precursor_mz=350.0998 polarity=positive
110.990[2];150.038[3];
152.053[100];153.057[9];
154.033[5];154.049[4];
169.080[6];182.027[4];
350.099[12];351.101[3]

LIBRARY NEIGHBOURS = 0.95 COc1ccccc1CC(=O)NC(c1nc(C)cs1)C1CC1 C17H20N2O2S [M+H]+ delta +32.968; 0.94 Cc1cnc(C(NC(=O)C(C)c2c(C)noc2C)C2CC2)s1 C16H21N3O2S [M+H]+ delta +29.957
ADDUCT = [M+H]+
NEUTRAL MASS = 349.0919
FORMULA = C16H19N3O2S2
RDBE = 9
SMILES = Cc1csc(C(NC(=O)C(C)NC(=O)c2cccs2)C2CC2)n1
INSTRUMENT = Bruker timsTOF Pro 2
COLLISION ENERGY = 20 eV
CCS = 177.8
